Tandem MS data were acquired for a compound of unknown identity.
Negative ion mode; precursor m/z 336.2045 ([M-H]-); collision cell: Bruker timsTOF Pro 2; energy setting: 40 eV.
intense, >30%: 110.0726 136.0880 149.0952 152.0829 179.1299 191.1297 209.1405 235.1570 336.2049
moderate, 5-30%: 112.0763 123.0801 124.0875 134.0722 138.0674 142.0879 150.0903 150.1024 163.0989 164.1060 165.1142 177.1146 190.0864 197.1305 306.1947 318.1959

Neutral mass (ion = [M-H]-): 336.2045 + 1.0073 = 337.2118 Da.
Accurate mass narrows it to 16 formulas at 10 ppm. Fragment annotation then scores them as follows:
C16H27N5O3 +1.1 ppm, 100%
C10H28N9O2P +4.2 ppm, 84%
C14H24FN9 -6.2 ppm, 94%
C11H25F2N9O -9.6 ppm, 84%
The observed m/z 306.1947 matches C15H24N5O2-, which is contained in C16H27N5O3 and absent from C14H24FN9.
Since C16H27N5O3 explains more fragment intensity than any rival, it was chosen (+1.1 ppm, RDBE 6).
Fragments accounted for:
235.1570 C12H19N4O-, loss of C4H7NO2
191.1297 C10H15N4-, loss of C6H11NO3
179.1299 C9H15N4-, loss of C7H11NO3
152.0829 C7H10N3O-, loss of C9H16N2O2
136.0880 C7H10N3-, loss of C9H16N2O3
The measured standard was N-(oxan-4-yl)-2-{2-[3-(propan-2-yl)-1H-1,2,4-triazol-5-yl]morpholin-4-yl}acetamide (C16H27N5O3), SMILES CC(C)c1n[nH]c(C2CN(CC(=O)NC3CCOCC3)CCO2)n1.
